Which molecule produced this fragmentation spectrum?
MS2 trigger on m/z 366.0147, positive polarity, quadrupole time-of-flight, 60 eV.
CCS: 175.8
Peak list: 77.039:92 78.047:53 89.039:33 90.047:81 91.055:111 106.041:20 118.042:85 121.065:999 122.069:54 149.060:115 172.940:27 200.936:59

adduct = [M+H]+
formula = C16H13BrFNO3
smiles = C(=O)(OC)c1ccc(CNC(=O)c2ccc(F)cc2Br)cc1
